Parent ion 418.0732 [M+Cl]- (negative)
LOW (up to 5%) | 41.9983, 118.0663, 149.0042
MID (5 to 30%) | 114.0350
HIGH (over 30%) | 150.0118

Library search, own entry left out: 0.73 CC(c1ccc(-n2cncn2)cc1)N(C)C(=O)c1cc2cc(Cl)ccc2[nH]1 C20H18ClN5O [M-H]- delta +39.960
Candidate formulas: C20H18ClN3O3 (+0.3 ppm), C12H18N9O2PS (-1.0 ppm), C16H22ClF3NO2P (+2.4 ppm); 67 CHNOPSFCl formulas within 5 ppm
Based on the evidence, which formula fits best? C20H18ClN3O3
Peak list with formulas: 150.0118 C8H5ClN-; 118.0663 C8H8N-; 114.0350 C8H4N-
Ring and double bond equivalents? 13
Known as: 5-chloro-N-{1-[3-(2-oxo-1,3-oxazolidin-3-yl)phenyl]ethyl}-1H-indole-2-carboxamide
Structure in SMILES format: c1c(Cl)ccc2[nH]c(C(=O)NC(C)c3cccc(N4CCOC4=O)c3)cc12
Instrument: Orbitrap ID-X
Collision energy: NCE 60
